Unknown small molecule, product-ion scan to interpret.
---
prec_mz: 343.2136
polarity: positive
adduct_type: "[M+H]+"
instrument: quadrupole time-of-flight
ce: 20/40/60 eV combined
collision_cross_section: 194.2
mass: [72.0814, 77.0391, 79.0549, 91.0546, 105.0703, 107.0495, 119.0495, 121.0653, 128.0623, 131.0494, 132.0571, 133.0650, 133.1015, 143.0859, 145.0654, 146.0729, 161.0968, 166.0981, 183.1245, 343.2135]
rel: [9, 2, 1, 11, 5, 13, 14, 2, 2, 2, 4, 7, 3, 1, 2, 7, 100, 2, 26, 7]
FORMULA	C19H26N4O2
SMILES	CN(C)CCn1ccc(C(=O)NC2CC(C)(C)Oc3ccccc32)n1
